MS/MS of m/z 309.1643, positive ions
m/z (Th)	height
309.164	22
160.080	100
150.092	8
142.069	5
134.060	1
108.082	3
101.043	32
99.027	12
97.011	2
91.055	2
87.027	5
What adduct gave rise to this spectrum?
[M+H]+
Candidate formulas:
C14H18F2N6 (+3.0 ppm), C16H24N2O2S (+3.8 ppm), C11H22F2N6S (-7.9 ppm), C13H20N6O3 (-8.6 ppm), C21H24S (-9.2 ppm); 28 CHNOPSFCl formulas within 10 ppm
Top-ranked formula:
C16H24N2O2S
Fragment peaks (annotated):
160.080 C7H14NOS+, 150.092 C9H12NO+, 101.043 C5H9S+, 99.027 C5H7S+, 87.027 C4H7S+
Which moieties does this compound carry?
amide, alcohol, secondary amine, thioether, benzene ring
Proposed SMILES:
Cc1cccc(NC(=O)CC(C)NCC2(O)CCSC2)c1
Instrument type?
Bruker timsTOF Pro 2
Collision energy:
stepped 20/40/60 eV
Collision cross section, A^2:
181.5
